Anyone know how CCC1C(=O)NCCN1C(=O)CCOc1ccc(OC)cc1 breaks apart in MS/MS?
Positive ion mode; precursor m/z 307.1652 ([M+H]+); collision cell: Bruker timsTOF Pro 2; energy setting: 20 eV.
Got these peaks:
large (over 30%): 129.1029 / 183.1135 / 222.1131 / 279.1706 / 307.1657. medium (5 to 30%): 98.0604 / 101.1079 / 111.0922 / 137.0602 / 155.1184 / 179.0710. small (up to 5%): 72.0448 / 127.0875.
